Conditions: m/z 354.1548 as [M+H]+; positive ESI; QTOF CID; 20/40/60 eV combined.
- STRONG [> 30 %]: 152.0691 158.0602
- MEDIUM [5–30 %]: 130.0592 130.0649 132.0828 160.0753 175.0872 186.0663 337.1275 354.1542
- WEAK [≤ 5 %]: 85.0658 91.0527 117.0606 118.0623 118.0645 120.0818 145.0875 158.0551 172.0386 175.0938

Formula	C18H19N5O3
Smiles	COc1ccc2nc(O)c(C(=O)N3CCN(c4ncc[nH]4)CC3)cc2c1
